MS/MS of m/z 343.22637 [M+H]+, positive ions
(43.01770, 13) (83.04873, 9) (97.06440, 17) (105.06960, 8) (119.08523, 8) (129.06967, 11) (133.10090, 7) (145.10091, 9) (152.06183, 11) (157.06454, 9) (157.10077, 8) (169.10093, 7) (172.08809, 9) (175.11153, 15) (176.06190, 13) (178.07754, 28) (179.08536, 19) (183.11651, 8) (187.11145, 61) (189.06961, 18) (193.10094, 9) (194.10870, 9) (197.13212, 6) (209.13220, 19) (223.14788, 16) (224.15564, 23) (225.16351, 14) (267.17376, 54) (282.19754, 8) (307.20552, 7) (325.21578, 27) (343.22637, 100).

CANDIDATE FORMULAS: C22H30O3 (-1.2 ppm), C17H31ClN4O (+1.3 ppm), C16H31N4O2P (+1.8 ppm); 12 CHNOPSFCl formulas within 5 ppm
FORMULA: C22H30O3
FRAGMENTS: 325.21578 C22H29O2+; 267.17376 C19H23O+; 224.15564 C17H20+; 209.13220 C16H17+; 187.11145 C13H15O+
NEUTRAL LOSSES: H2O (water) to 325.21578
CLASS: Steroids and steroid derivatives / Pregnane steroids
GROUPS: ketone; alcohol; steroid-type tetracycle
SMILES: CC(=O)C1(O)CCC2C3C=C(C)C4=CC(=O)CCC4(C)C3CCC21C
NAME: megestrol
INSTRUMENT: Orbitrap ID-X, MSn scans merged into one pseudo-MS2
COLLISION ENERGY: stepped or merged NCE 20/30/40/60
